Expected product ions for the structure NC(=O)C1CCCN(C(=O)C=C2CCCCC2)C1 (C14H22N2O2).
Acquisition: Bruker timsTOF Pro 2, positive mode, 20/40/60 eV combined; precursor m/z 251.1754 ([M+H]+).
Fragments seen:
INTENSE (>30%): 123.081,129.103
MODERATE (5-30%): 251.176,95.086,112.077,84.082,234.150
FAINT (<5%): 79.055,81.035,93.071,100.077,77.039,81.071
